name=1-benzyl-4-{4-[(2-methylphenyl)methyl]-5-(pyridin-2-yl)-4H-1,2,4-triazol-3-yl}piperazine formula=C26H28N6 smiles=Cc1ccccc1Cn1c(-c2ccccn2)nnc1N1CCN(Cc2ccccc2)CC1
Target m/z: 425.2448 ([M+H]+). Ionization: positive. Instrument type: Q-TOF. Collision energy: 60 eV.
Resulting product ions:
STRONG, >30%: 105.0704 [C8H9+]
MEDIUM, 5-30%: 77.0395 [C6H5+], 79.0552 [C6H7+], 91.0550 [C7H7+], 103.0548 [C8H7+], 174.0780 [C8H8N5+], 188.0941 [C9H10N5+], 213.0891, 228.1125 [C11H12N6+]
WEAK, <5%: 161.0718 [C7H7N5+], 162.0786, 186.0784 [C9H8N5+], 200.0940 [C10H10N5+]
